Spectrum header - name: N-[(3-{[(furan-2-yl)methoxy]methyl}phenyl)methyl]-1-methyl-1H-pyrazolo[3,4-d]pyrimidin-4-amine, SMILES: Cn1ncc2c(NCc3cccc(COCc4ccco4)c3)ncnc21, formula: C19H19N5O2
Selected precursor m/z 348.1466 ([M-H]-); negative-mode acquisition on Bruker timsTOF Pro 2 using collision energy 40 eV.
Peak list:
-----
97.0298 16
133.0513 32
146.0468 74
148.0624 21
238.1101 32
250.1096 33
266.1047 100
348.1474 37
-----
Collision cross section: 183.7
